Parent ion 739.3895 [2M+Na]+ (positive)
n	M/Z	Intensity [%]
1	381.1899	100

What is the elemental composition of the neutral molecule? C19H26N4O3. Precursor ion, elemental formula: C38H52N8NaO6+. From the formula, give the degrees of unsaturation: 9. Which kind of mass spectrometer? Bruker timsTOF Pro 2. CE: 40 eV. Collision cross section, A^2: 270.6.
